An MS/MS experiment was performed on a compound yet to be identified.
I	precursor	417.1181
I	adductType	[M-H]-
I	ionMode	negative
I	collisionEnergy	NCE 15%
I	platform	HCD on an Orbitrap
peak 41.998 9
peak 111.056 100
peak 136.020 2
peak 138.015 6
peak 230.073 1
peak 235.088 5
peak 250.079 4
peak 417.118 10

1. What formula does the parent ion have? C20H16F3N4O3-
2. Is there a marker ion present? 41.998 = cyanate
3. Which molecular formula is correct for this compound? C20H17F3N4O3
4. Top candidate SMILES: c1cc(OC)c(F)cc1NC(=O)N1CCCC1c1nc(-c2ccc(F)cc2F)no1
